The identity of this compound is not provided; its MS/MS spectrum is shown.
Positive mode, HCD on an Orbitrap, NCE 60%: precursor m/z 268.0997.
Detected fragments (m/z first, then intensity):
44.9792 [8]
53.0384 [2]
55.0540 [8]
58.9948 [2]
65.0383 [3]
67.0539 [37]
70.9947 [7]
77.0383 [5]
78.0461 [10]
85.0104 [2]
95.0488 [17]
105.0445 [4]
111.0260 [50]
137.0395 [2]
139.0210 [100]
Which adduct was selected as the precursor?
[M+H]+
Determine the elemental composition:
C13H17NO3S
Moieties:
carboxylic acid; amide; thiophene
Give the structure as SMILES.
Cc1cc(C(=O)N(CC(=O)O)CC2CC2)c(C)s1
